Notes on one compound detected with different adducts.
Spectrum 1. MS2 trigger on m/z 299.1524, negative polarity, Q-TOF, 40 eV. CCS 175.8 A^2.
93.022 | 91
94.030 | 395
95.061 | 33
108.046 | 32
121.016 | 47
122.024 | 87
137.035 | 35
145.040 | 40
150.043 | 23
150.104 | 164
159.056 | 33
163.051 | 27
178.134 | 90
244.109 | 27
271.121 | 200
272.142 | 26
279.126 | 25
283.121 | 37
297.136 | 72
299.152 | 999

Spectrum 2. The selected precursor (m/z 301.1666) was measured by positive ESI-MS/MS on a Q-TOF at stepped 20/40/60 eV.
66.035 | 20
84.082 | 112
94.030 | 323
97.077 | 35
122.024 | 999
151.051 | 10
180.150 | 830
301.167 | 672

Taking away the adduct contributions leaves 300.1597 from 299.1524 as [M-H]-, 300.1593 from 301.1666 as [M+H]+.
- Give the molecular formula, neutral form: C16H20N4O2
- Annotate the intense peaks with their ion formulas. from the [M-H]- precursor, 271.121 C14H15N4O2-; 178.134 C10H16N3-; 150.104 C8H12N3-; 122.024 C6H4NO2-; 94.030 C5H4NO-
- Substance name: 3-[4-(1-ethyl-1H-pyrazol-4-yl)piperidine-1-carbonyl]pyridin-2-ol
- Which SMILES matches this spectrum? CCn1cc(C2CCN(C(=O)c3cccnc3O)CC2)cn1
